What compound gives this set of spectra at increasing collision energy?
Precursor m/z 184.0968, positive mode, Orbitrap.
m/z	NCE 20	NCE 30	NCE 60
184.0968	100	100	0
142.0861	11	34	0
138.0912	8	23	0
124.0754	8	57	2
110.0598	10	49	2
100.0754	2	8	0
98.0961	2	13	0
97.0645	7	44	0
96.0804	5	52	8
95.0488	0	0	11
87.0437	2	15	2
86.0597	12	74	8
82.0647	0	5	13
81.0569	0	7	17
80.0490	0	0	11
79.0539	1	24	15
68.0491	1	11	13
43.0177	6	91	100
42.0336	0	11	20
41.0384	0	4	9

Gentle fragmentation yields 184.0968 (C9H14NO3+) as the main ion, while stronger fragmentation makes 43.0177 (C2H3O+) the main ion.
ADDUCT	[M+H]+
FRAGMENTS	142.0861 C7H12NO2+, 138.0912 C8H12NO+, 124.0754 C7H10NO+, 110.0598 C6H8NO+, 98.0961 C6H12N+, 96.0804 C6H10N+, 95.0488 C6H7O+, 87.0437 C4H7O2+
FORMULA	C9H13NO3
SMILES	Cc1noc(C)c1CC(C)C(=O)O
NAME	3-(dimethyl-1,2-oxazol-4-yl)-2-methylpropanoic acid
